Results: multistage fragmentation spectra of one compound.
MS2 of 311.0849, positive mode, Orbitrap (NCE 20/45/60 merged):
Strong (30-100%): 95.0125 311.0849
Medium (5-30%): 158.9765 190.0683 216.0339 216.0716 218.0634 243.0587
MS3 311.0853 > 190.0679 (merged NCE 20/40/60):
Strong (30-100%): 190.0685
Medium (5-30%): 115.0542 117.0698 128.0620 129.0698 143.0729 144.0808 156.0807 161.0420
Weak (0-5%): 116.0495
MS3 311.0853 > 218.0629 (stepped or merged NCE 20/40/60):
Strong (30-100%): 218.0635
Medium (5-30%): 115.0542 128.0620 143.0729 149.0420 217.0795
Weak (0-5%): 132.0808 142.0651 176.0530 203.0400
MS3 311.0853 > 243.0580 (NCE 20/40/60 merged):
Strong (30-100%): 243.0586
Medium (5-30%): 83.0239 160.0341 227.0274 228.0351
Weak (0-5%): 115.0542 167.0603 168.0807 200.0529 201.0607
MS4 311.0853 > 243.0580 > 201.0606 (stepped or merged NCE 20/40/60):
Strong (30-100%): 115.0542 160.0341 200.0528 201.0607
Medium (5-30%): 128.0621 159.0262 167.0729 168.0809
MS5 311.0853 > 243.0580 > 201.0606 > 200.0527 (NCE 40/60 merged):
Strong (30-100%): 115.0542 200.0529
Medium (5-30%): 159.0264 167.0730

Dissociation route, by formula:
C17H15N2O2S+ -(C4H4O)-> C13H11N2OS+ -(CNO)-> C12H11NS+ -(H)-> C12H10NS+
adduct: [M+H]+
formula: C17H14N2O2S
smiles: Cn1c2c(sc1=NC(=O)c1ccco1)CCc1ccccc1-2
